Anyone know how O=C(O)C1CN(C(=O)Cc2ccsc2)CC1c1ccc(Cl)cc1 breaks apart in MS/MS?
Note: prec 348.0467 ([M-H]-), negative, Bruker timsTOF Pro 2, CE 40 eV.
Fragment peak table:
Small (<5%): [144.0814 [C10H10N-] 181.0053 [C9H6ClO2-]]
Medium (5-30%): [180.0587 [C10H11ClN-]]
Large (>30%): [151.0320 [C9H8Cl-] 224.0489 [C11H11ClNO2-]]
CCS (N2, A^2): 186.4
